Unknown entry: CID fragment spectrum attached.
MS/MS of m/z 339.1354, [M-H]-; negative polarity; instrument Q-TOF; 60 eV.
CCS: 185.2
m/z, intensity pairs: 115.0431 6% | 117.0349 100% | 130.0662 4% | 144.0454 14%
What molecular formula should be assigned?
C19H20N2O4
Top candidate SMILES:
C1CC2CN(C(=O)c3oc(-c4ccccc4)nc3C)C(C(=O)O)C2C1
